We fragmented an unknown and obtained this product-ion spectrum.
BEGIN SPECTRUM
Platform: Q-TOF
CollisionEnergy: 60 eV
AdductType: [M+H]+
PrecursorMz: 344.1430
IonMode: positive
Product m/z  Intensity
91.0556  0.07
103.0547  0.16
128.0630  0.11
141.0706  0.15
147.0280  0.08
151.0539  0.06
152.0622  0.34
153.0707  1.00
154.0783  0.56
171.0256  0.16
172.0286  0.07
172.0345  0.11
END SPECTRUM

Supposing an [M+H]+ ion, M works out to 344.1430 - 1.0073 = 343.1357 Da.
Formula: C18H21N3O2S, +0.8 ppm, RDBE 10 (one of 59 candidates at 10 ppm).
Main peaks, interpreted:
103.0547 C8H7+, loss of C10H15N3O2S
91.0556 C7H7+, loss of C11H15N3O2S; benzyl/tropylium
Explained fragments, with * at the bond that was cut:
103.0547 *C(*)Cc1ccccc1
91.0556 *Cc1ccccc1
The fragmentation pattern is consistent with NC1CCN(C(=O)C(=O)NC(Cc2ccccc2)c2cccs2)C1, formula C18H21N3O2S.
